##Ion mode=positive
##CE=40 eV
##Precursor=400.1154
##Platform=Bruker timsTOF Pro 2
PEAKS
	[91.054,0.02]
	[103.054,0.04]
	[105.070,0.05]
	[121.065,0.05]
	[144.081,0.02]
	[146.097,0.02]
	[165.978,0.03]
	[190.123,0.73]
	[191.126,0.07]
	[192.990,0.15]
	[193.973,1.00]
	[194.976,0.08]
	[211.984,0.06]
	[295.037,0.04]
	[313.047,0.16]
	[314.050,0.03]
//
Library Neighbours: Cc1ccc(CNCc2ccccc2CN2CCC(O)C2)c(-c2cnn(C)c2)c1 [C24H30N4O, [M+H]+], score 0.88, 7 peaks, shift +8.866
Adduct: [M+H]+
Candidate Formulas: C20H21N3O2S2 (+1.5 ppm), C14H19Cl2N9O (-2.1 ppm), C12H23ClF4N3O3P (-5.1 ppm); 168 CHNOPSFCl formulas within 10 ppm
Formula: C20H21N3O2S2
Fragments: 313.047 C16H13N2OS2+; 295.037 C16H11N2S2+; 193.973 C8H4NOS2+; 192.990 C8H5N2S2+; 190.123 C12H16NO+; 165.978 C7H4NS2+; 105.070 C8H9+; 103.054 C8H7+
Diagnostic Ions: 91.054 = benzyl/tropylium
Rdbe: 12
Smiles: c1sccc1-c1nc(C(=O)NC(CN2CCOCC2)c2ccccc2)cs1
